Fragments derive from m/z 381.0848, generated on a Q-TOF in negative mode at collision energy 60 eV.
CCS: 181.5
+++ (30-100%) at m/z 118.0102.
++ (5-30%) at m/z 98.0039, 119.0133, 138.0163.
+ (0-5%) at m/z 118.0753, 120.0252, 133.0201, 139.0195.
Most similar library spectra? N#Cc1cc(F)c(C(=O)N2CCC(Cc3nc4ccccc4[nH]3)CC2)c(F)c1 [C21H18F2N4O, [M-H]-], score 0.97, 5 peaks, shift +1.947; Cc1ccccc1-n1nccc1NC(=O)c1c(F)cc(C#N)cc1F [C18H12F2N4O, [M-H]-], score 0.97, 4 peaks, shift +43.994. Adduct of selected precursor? [M-H]-. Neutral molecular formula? C16H16F2N4O3S. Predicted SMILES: CCn1cc(C2OCCC2NS(=O)(=O)c2c(F)cc(C#N)cc2F)cn1. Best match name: 4-cyano-N-[(2R,3S)-2-(1-ethyl-1H-pyrazol-4-yl)oxolan-3-yl]-2,6-difluorobenzene-1-sulfonamide.
